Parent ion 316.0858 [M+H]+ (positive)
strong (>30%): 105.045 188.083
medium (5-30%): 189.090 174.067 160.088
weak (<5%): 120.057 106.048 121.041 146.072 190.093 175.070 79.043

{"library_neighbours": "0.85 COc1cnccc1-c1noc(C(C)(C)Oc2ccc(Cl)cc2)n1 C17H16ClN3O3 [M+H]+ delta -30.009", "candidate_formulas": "C9H13F4N5OS (+2.6 ppm), C16H14ClN3O2 (+3.4 ppm), C12H12F3N5S (+6.3 ppm), C11H11F6N3O (-6.7 ppm), C14H18FNO2S2 (+7.1 ppm); 54 CHNOPSFCl formulas within 10 ppm", "formula": "C16H14ClN3O2", "precursor_ion": "C16H15ClN3O2+", "fragments": "174.067 C9H8N3O+; 160.088 C9H10N3+", "smiles": "CC(C)(Oc1ccc(Cl)cc1)c1nc(-c2ccncc2)no1", "instrument": "Bruker timsTOF Pro 2", "collision_energy": "40 eV"}
